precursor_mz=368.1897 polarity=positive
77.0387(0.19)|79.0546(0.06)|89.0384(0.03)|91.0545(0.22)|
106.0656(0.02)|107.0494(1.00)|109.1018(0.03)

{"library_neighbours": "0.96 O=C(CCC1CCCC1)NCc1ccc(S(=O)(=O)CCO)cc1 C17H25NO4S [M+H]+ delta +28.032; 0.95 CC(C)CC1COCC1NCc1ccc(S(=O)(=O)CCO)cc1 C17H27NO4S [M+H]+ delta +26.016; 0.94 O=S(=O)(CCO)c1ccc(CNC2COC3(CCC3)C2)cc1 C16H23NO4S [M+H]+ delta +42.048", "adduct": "[M+H]+", "neutral_mass": "367.1817", "formula": "C19H29NO4S", "fragments": "107.0494 C7H7O+; 91.0545 C7H7+; 77.0387 C6H5+", "smiles": "CC(CC(=O)NCc1ccc(S(=O)(=O)CCO)cc1)C1CCCCC1", "instrument": "Bruker timsTOF Pro 2", "collision_energy": "60 eV", "ccs": "197.5"}
